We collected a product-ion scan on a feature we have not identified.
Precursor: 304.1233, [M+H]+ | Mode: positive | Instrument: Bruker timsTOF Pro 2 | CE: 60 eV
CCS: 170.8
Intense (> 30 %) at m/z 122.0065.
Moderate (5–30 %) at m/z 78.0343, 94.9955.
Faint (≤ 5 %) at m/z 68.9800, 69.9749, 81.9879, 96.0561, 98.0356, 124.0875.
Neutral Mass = 303.1154
Precursor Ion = C14H18N5OS+
Formula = C14H17N5OS
Name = 5-{[2-(4-ethyl-4H-1,2,4-triazol-3-yl)morpholin-4-yl]methyl}thiophene-2-carbonitrile
Smiles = CCn1cnnc1C1CN(Cc2ccc(C#N)s2)CCO1
